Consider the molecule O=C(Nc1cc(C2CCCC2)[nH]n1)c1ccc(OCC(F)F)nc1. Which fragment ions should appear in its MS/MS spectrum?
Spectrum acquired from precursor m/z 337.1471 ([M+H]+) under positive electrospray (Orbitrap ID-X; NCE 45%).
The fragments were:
big peaks (above 30% of base peak): [186.036, 319.137]
mid-size peaks (5-30%): [110.035, 160.057, 178.098, 251.074]
small peaks (below 5%): [69.070, 79.054, 96.044, 122.024, 153.102, 158.041, 255.124, 337.148]
